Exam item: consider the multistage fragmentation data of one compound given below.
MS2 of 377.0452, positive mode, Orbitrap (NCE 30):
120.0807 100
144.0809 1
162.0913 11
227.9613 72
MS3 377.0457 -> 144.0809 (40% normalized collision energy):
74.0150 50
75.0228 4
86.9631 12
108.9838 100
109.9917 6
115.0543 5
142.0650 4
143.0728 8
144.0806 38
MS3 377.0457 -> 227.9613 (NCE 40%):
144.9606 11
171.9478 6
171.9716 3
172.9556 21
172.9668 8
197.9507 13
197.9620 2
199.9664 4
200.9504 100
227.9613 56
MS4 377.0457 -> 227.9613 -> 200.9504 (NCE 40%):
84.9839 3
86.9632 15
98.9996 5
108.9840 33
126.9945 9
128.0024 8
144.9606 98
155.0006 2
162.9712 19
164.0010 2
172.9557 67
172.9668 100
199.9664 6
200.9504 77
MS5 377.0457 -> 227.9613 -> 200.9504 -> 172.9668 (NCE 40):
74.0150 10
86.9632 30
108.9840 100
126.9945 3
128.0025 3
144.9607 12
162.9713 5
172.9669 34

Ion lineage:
C18H15Cl2N2O3+ -(C8H5Cl2NO3)-> C10H10N+
C18H15Cl2N2O3+ -(C9H11NO)-> C9H4Cl2NO2+ -(CHN)-> C8H3Cl2O2+
So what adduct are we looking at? [M+H]+
Anyone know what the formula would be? C18H14Cl2N2O3
Predicted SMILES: O=C1c2cc(Cl)c(Cl)cc2C(=O)N1CN(C(C)=O)c1ccccc1C
